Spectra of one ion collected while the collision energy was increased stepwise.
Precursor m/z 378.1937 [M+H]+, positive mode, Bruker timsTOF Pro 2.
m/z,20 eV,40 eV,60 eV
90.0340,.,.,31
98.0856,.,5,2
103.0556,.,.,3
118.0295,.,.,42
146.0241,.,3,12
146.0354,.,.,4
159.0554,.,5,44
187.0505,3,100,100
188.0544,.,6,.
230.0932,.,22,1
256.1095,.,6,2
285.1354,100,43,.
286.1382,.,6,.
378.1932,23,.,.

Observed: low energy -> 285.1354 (C15H17N4O2+) base peak; high energy -> 187.0505 (C10H7N2O2+) base peak.
{"fragments": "285.1354 C15H17N4O2+; 230.0932 C12H12N3O2+; 187.0505 C10H7N2O2+; 159.0554 C9H7N2O+; 118.0295 C7H4NO+; 90.0340 C6H4N+", "formula": "C21H23N5O2", "name": "1-[3-(5-methyl-1,3,4-oxadiazol-2-yl)benzoyl]-4-[2-(pyridin-4-yl)ethyl]piperazine", "smiles": "Cc1nnc(-c2cccc(C(=O)N3CCN(CCc4ccncc4)CC3)c2)o1"}
